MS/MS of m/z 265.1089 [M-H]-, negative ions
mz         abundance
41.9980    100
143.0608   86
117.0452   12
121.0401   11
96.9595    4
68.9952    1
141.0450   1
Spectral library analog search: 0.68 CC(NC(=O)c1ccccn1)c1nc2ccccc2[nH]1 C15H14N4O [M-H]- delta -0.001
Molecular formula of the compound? C15H14N4O
Assign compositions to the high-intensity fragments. 143.0608 C9H7N2-, 121.0401 C6H5N2O-, 117.0452 C7H5N2-, 41.9980 CNO-
Elucidated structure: CC(NC(=O)c1cccnc1)c1nc2ccccc2[nH]1
Instrument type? Orbitrap ID-X
Energy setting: 60% (normalized)
